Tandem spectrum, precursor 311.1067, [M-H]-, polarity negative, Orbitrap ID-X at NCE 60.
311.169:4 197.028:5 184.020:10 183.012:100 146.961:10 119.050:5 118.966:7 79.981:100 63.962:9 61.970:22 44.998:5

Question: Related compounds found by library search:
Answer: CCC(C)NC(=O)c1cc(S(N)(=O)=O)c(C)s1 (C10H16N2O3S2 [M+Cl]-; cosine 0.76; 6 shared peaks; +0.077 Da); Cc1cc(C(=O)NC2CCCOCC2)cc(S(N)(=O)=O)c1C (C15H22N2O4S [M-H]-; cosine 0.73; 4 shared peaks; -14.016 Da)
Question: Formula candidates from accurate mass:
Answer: C12H22FO6P (+0.6 ppm), C14H20N2O4S (-1.3 ppm), C22H16O2 (-3.4 ppm), C20H15F3 (+4.5 ppm); 25 CHNOPSFCl formulas within 5 ppm
Question: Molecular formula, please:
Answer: C14H20N2O4S
Question: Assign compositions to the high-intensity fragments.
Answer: 197.028 C9H9O3S-; 183.012 C8H7O3S-; 79.981 H2NO2S-; 63.962 O2S-; 61.970 NOS-
Question: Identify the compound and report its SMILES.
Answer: C1COC(CNC(=O)c2cc(S(N)(=O)=O)cc(C)c2C)C1
